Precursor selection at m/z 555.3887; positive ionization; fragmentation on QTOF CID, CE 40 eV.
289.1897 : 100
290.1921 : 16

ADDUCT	[2M+Na]+
FORMULA	C15H26N2O2
